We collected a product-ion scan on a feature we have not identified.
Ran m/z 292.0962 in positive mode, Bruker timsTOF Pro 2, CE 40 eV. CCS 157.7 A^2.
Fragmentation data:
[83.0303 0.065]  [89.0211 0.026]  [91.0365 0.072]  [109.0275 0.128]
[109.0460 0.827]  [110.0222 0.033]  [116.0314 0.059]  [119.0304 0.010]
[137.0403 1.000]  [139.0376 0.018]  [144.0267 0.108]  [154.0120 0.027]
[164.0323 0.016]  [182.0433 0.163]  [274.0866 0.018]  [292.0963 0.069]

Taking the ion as [M+H]+, the neutral mass is 292.0962 - 1.0073 = 291.0889 Da.
41 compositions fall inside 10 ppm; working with C13H13F4NO2 (+2.3 ppm; RDBE 6).
Which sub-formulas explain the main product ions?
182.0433 C6H7F3NO2+, loss of C7H7F
137.0403 C8H6FO+, loss of C5H8F3NO
110.0222 C3H3F3N+, loss of C10H11FO2
109.0460 C4H7F2O+, loss of C9H7F2NO
91.0365 C4H5F2+, loss of C9H9F2NO2
Which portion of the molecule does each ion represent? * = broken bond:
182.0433 *C(=O)N1CCC(O)(C(F)(F)F)C1
137.0403 *C(=O)c1cc(F)ccc1C
Answer: 1-(5-fluoro-2-methylbenzoyl)-3-(trifluoromethyl)pyrrolidin-3-ol; C13H13F4NO2; Cc1ccc(F)cc1C(=O)N1CCC(O)(C(F)(F)F)C1
